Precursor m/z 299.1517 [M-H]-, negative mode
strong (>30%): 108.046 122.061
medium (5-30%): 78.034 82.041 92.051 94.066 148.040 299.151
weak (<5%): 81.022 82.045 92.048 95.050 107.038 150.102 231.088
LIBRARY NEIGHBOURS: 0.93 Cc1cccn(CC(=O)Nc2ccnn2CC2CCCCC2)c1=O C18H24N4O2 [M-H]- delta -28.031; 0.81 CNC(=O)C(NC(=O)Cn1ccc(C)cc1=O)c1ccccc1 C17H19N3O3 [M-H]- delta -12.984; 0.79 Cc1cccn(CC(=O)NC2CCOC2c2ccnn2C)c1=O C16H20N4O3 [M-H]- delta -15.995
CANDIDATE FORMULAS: C16H20N4O2 (+1.2 ppm), C12H25FO7 (+1.8 ppm), C11H23F3N4S (-1.9 ppm), C13H24ClF3N2 (+3.2 ppm), C8H24N6O4S (+3.3 ppm); 25 CHNOPSFCl formulas within 10 ppm
FORMULA: C16H20N4O2
FRAGMENTS: 122.061 C7H8NO-; 108.046 C6H6NO-; 82.041 C3H4N3-
GROUPS: amide, pyridine, pyrazole
SMILES: Cc1cccn(CC(=O)Nc2ccnn2C2CCCC2)c1=O
INSTRUMENT: Bruker timsTOF Pro 2
COLLISION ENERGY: 40 eV
CCS: 176.3
